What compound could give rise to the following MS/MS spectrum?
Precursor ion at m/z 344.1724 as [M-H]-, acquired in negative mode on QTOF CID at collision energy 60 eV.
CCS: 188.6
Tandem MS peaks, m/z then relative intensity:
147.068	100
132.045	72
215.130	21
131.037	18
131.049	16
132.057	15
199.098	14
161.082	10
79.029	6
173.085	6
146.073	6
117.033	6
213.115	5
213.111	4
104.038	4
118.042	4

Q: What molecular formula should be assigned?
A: C17H23N5O3
Q: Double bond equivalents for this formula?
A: 9
Q: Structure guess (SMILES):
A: Cn1ncc2c(N3CCC(C(=O)NCC(=O)OCC)CC3)ccnc21
